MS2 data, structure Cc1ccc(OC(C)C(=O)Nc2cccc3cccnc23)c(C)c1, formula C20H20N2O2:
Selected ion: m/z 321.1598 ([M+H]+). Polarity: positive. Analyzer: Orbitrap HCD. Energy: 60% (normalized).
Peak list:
79.054, 7 | 105.070, 39 | 121.028, 17 | 121.101, 11 | 129.057, 7 | 144.068, 100 | 145.076, 13 | 149.096, 14 | 156.068, 14 | 159.091, 8 | 171.092, 26 | 182.084, 7
